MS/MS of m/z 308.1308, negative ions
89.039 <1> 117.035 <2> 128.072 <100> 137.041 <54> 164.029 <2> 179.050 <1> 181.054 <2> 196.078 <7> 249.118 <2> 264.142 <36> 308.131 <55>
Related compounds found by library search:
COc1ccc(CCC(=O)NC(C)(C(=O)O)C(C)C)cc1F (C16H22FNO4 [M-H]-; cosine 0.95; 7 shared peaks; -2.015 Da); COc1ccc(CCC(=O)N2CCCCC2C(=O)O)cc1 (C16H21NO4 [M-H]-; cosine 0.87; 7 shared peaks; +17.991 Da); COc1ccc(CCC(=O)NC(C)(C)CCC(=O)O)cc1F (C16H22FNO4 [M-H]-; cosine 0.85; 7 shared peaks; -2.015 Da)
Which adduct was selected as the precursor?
[M-H]-
Give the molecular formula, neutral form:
C16H20FNO4
Ion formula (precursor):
C16H19FNO4-
Proposed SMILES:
COc1ccc(CCC(=O)N2CCCC(C(=O)O)C2)cc1F
MS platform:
Bruker timsTOF Pro 2
Which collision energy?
stepped 20/40/60 eV
CCS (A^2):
172.8
